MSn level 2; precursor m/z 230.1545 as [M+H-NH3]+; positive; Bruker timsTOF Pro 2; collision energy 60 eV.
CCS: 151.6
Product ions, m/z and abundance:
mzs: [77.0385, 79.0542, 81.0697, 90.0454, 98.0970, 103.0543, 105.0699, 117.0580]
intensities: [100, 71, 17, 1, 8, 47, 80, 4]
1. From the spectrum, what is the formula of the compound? C15H22N2O
2. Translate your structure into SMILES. CC(C(=O)NC1CCCCC1N)c1ccccc1
